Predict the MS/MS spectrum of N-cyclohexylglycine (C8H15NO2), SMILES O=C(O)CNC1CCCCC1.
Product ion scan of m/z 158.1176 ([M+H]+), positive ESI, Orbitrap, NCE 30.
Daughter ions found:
55.0540	94	C4H7+
76.0390	63	C2H6NO2+
80.0242	51
83.0852	100	C6H11+
158.1172	4	C8H16NO2+
